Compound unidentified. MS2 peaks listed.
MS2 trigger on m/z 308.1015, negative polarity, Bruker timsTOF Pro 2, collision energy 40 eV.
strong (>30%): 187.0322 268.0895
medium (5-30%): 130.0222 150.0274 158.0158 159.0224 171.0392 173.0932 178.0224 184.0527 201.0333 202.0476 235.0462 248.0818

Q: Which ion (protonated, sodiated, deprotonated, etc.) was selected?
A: [M-H]-
Q: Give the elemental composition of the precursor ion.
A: C15H13F3N3O-
Q: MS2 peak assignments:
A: 268.0895 C15H11FN3O-, 248.0818 C15H10N3O-, 187.0322 C10H4FN2O-, 184.0527 C10H6N3O-
Q: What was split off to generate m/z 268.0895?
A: F2H2
Q: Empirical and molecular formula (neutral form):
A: C15H14F3N3O
Q: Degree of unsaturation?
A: 9
Q: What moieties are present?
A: amide; benzene ring; pyrrolidine; pyrazole; aryl fluoride
Q: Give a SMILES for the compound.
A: O=C(c1c[nH]nc1-c1c(F)cccc1F)N1CCCC1CF
